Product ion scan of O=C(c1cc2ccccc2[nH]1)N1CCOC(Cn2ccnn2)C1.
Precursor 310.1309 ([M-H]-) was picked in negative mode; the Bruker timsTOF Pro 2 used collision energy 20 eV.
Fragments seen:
m/z        abundance
=====================
68.0261    81
116.0504   257
160.0402   1000
185.0717   71
197.0712   34
199.0871   84
227.0827   117
241.0985   36
310.1318   814
Ion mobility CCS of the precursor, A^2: 170.5
